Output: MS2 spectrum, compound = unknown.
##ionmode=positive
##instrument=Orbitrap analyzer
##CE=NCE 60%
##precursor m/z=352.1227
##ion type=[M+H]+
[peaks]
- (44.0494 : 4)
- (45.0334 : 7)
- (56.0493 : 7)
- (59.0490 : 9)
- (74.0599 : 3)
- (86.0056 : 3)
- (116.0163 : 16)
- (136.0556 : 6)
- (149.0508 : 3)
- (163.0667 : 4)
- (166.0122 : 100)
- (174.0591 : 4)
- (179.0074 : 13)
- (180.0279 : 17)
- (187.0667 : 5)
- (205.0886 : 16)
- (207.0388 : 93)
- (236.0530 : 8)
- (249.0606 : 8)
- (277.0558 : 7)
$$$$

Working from [M+H]+: M = 352.1227 - 1.0073 = 351.1154 Da.
Got 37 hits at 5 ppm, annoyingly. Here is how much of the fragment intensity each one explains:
C15H18FN5O2S -3.1 ppm, 98%
C15H15F2N5O3 +3.2 ppm, 87%
C13H17F4N5S +3.8 ppm, 83%
Checked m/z 116.0163 again - fits C4H6NOS+ under C15H18FN5O2S, nothing fits under C15H15F2N5O3.
Formula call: C15H18FN5O2S | -3.1 ppm | RDBE 9
Explaining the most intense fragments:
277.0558 C12H10FN4OS+, loss of C3H9NO
249.0606 C11H10FN4S+, loss of C4H9NO2
205.0886 C10H10FN4+, loss of C5H9NO2S
136.0556 C8H7FN+, loss of C7H12N4O2S
116.0163 C4H6NOS+, loss of C11H13FN4O
59.0490 C3H7O+, loss of C12H12FN5OS
56.0493 C3H6N+, loss of C12H13FN4O2S
45.0334 C2H5O+, loss of C13H14FN5OS
44.0494 C2H6N+, loss of C13H13FN4O2S
Bond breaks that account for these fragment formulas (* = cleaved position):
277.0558 *C(=O)CSc1nnc2n1CCN2c1ccc(F)cc1
249.0606 *CSc1nnc2n1CCN2c1ccc(F)cc1
205.0886 *c1nnc2n1CCN2c1ccc(F)cc1
136.0556 *CCN(*)c1ccc(F)cc1
Pretty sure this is COCCNC(=O)CSc1nnc2n1CCN2c1ccc(F)cc1 - formula checks out as C15H18FN5O2S.
